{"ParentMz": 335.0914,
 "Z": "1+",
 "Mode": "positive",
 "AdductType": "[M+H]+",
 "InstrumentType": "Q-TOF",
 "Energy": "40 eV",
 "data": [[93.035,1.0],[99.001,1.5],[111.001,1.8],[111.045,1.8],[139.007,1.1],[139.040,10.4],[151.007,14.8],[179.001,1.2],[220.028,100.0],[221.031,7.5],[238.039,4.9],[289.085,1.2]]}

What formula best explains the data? C15H15ClN4O3. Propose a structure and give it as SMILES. c1cc(-n2nc(C(=O)N3CCCC3C(=O)O)nc2C)ccc1Cl. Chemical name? (2R)-1-[1-(4-chlorophenyl)-5-methyl-1H-1,2,4-triazole-3-carbonyl]pyrrolidine-2-carboxylic acid.
